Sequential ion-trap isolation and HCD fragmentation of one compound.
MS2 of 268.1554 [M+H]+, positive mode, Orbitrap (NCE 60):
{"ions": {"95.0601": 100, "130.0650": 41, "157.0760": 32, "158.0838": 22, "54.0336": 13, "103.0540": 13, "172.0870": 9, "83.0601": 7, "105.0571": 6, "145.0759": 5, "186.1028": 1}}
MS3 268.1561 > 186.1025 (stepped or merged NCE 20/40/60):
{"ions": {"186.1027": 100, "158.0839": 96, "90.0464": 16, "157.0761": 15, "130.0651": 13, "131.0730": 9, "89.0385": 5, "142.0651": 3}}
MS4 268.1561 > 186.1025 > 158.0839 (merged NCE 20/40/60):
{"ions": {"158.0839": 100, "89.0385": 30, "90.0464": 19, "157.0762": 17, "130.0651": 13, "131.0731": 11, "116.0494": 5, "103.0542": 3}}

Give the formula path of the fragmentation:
C15H18N5+ -(C4H6N2)-> C11H12N3+ -(CH2N)-> C10H10N2+
FORMULA: C15H17N5
SMILES: Cn1ccnc1CNCc1ccc(-n2ccnc2)cc1
